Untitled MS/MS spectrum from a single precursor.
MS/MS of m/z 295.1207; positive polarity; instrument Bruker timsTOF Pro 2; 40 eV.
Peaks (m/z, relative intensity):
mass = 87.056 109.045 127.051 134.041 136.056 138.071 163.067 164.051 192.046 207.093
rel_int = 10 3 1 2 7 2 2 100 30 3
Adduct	[M+H]+
Formula	C13H15FN4O3
Smiles	Cc1c(F)cc(C(N)=O)cc1NCC(=O)N1CCNC1=O
